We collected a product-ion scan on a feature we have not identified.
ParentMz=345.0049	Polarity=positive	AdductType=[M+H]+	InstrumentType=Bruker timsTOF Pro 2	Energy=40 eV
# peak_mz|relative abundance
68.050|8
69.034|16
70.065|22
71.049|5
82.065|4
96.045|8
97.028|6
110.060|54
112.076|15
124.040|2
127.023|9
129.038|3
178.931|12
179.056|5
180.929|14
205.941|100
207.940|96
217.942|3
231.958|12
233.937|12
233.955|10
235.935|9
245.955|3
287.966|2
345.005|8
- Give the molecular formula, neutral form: C13H11BrF2N2O2
- Identify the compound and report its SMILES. Cc1noc(C)c1CC(=O)Nc1cc(Br)c(F)cc1F
